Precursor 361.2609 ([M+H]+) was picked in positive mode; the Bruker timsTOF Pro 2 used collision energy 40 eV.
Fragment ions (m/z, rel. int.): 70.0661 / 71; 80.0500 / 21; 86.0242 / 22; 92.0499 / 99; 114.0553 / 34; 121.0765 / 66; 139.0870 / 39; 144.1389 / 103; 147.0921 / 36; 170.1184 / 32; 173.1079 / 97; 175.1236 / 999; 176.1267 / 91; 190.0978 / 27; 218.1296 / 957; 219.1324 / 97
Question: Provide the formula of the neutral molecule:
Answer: C20H32N4O2
Question: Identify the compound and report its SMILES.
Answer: c1cnccc1CN1CCC(NC(=O)N2CCC(OCC(C)C)C2)CC1
